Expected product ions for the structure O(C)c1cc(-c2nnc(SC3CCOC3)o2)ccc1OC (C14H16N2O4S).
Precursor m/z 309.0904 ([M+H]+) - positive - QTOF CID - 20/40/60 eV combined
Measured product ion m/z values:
Large, >30%	239.049 309.091 71.050 163.063 164.071
Medium, 5-30%	196.043 165.055 148.040 77.039 180.012 181.020 122.037 92.050 137.061 120.045 241.045
